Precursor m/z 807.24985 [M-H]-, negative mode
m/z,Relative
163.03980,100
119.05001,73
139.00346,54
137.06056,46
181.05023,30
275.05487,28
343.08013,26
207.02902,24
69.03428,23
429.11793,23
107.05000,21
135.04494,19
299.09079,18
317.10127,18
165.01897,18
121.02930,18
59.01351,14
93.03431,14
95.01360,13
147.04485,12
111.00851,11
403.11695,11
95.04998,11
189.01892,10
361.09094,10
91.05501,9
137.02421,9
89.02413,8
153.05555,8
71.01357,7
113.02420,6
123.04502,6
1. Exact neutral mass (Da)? 808.2578
2. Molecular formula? C41H44O17
3. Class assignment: Lipids and lipid-like molecules > Prenol lipids > Terpene glycosides
4. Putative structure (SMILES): O=C(C=Cc1ccccc1)OCC=C1C(OC2OC(CO)C(O)C(O)C2O)OC=C(C(=O)OCCc2ccc(O)c(O)c2)C1CC(=O)OCCc1ccc(O)c(O)c1
5. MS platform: Orbitrap ID-X
6. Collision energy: NCE 20/30/60 merged
